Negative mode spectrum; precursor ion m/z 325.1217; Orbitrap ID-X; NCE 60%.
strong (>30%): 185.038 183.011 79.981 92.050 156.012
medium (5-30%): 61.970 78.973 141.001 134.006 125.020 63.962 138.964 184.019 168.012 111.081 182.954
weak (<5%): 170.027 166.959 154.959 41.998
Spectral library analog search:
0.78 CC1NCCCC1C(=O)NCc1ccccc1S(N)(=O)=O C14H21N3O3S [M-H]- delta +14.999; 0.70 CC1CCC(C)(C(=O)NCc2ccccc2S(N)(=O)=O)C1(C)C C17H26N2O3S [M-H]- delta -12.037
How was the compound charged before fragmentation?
[M-H]-
Q: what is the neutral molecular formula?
C15H22N2O4S
Major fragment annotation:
185.038 C7H9N2O2S-; 183.011 C8H7O3S-; 156.012 C6H6NO2S-; 79.981 H2NO2S-; 61.970 NOS-
